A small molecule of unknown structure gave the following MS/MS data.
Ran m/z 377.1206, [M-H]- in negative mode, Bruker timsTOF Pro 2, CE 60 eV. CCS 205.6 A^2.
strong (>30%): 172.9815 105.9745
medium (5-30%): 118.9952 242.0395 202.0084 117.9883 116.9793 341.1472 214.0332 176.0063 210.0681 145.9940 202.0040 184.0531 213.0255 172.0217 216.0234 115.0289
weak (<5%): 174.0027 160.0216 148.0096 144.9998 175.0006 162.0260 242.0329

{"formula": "C18H23ClN4OS", "smiles": "O=C(c1c[nH]nc1-c1ccc(Cl)s1)N1CCC(CN2CCCCC2)C1", "name": "1-({1-[3-(5-chlorothiophen-2-yl)-1H-pyrazole-4-carbonyl]pyrrolidin-3-yl}methyl)piperidine"}
